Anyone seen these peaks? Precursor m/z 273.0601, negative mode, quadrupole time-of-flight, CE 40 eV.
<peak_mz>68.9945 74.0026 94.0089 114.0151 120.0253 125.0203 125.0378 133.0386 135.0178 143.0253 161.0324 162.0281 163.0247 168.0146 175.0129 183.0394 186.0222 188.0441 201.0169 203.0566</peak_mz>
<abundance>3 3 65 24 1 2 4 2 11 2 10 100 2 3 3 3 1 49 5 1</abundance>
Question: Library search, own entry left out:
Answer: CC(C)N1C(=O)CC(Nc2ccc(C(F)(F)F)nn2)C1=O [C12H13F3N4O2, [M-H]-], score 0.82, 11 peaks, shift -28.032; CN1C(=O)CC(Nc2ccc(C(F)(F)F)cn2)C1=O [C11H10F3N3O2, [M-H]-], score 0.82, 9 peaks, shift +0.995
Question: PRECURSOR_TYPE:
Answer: [M-H]-
Question: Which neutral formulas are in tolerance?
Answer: C10H9F3N4O2 (-1.4 ppm), C13H11FN4S (-5.4 ppm), C16H7FN4 (+6.9 ppm), C9H17Cl2FN2O2 (+8.3 ppm), C10H18ClF2O2P (-9.9 ppm); 40 CHNOPSFCl formulas within 10 ppm
Question: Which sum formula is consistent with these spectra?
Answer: C10H9F3N4O2
Question: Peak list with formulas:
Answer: 188.0441 C7H5F3N3-, 162.0281 C5H3F3N3-, 114.0151 C5H2F2N-
Question: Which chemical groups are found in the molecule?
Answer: imide, trifluoromethyl
Question: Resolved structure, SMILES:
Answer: CN1C(=O)CC(Nc2ccc(C(F)(F)F)nn2)C1=O
